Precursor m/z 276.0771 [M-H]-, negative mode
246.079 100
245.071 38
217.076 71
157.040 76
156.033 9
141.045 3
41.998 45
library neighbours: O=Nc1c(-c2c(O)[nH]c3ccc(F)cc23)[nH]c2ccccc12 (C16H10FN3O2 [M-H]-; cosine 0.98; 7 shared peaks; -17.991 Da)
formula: C16H11N3O2
fragments: 246.079 C16H10N2O-; 245.071 C16H9N2O-; 217.076 C15H9N2-
rdbe: 13
class: Organoheterocyclic compounds > Indoles and derivatives > Hydroxyindoles
smiles: c12ccccc1[nH]c(-c1c(O)[nH]c3ccccc13)c2N=O
name: INDIRUBIN-3'-MONOXIME
instrument: Orbitrap ID-X
collision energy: NCE 60%
